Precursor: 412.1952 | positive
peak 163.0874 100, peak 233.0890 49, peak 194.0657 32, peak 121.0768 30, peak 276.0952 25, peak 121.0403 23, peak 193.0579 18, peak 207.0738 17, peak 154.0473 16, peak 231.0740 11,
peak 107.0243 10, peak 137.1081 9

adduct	[M+H]+
neutral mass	411.1871
formula	C22H23F2N5O
smiles	CC1CCCc2ncc(C(=O)NC3CCc4nc(-c5ccc(F)cc5F)cn4C3)n21
instrument	Bruker timsTOF Pro 2
collision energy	60 eV
ccs	203.5
